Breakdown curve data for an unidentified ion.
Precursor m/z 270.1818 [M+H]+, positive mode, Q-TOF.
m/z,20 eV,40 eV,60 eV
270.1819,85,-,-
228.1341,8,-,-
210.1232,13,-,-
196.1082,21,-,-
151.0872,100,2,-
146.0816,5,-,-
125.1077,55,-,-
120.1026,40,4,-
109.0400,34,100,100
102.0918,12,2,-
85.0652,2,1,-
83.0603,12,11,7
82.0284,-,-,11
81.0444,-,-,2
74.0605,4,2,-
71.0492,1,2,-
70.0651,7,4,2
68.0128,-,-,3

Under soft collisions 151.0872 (C8H11N2O+) leads; under hard collisions 109.0400 (C5H5N2O+) leads.
FRAGMENTS	210.1232 C10H16N3O2+; 196.1082 C9H14N3O2+; 151.0872 C8H11N2O+; 125.1077 C7H13N2+; 120.1026 C5H14NO2+; 109.0400 C5H5N2O+; 102.0918 C5H12NO+; 83.0603 C4H7N2+
FORMULA	C13H23N3O3
SMILES	COCCC(CO)NC(=O)c1cnn(C(C)C)c1C
